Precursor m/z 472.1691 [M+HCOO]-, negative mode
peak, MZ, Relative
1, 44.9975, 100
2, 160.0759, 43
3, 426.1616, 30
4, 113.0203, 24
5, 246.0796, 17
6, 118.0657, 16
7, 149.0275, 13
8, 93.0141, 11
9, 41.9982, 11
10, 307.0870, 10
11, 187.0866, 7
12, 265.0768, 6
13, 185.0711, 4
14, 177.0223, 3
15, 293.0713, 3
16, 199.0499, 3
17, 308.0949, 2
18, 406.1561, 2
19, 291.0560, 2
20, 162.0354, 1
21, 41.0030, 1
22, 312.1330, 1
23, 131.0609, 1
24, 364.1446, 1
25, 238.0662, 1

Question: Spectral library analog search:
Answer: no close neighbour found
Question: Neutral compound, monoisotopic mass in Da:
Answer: 427.1707
Question: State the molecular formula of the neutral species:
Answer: C23H23F2N3O3
Question: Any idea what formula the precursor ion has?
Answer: C24H24F2N3O5-
Question: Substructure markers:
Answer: 41.9982 = cyanate
Question: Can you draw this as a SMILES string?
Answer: CC(=O)Nc1ccc2c(c1)CN(C(=O)c1c(F)cccc1F)C(C(=O)N1CCCC1)C2
Question: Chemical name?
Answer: N-[2-(2,6-DIFLUOROBENZOYL)-3-(PYRROLIDINE-1-CARBONYL)-1,2,3,4-TETRAHYDROISOQUINOLIN-7-YL]ACETAMIDE
Question: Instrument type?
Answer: Orbitrap ID-X, MSn scans merged into one pseudo-MS2
Question: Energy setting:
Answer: merged NCE 15/20/40/60
